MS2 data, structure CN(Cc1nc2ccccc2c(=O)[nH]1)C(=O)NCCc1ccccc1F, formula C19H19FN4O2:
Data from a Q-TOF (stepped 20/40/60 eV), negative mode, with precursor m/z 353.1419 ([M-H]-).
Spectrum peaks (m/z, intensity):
# intense [30-100%]
188.083 [C10H10N3O-]
# moderate [5-30%]
145.041 [C8H5N2O-], 158.048 [C9H6N2O-]
CCS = 181.6
